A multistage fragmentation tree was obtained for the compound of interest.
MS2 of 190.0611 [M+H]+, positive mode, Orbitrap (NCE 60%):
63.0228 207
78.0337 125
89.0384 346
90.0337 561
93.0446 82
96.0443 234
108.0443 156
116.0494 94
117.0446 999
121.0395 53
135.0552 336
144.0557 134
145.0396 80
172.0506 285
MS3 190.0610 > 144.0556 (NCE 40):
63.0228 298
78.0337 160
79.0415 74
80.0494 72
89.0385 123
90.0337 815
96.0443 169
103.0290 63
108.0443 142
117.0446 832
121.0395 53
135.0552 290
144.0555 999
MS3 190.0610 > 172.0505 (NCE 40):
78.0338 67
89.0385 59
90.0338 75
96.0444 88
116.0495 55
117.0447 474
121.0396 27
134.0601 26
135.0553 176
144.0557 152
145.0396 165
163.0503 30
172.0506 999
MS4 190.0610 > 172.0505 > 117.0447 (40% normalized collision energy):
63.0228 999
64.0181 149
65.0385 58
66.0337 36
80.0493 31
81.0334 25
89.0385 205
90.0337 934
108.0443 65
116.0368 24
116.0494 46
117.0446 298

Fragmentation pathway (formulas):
C9H8N3O2+ -(CH2O2)-> C8H6N3+
C9H8N3O2+ -(H2O)-> C9H6N3O+ -(C2HNO)-> C7H5N2+
Q: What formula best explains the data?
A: C9H7N3O2
Q: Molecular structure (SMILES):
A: O=C(O)c1cccnc1-n1cccn1
Q: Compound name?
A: 2-(1H-pyrazol-1-yl)pyridine-3-carboxylic acid
